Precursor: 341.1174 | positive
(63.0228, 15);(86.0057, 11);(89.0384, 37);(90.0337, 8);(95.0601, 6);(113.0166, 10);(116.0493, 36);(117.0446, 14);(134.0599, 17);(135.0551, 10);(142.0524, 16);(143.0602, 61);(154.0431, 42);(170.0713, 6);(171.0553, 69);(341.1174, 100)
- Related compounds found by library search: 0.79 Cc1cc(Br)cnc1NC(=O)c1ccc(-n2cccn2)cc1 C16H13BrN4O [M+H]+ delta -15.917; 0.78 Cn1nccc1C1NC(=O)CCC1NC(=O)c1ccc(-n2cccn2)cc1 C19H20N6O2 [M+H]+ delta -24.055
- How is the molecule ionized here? [M+H]+
- What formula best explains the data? C16H16N6OS
- Structural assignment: Cc1nnc(N2CC(NC(=O)c3cccc(-n4cccn4)c3)C2)s1
- Instrument: Orbitrap ID-X, MSn scans merged into one pseudo-MS2
- CE: merged NCE 20/40/45/60
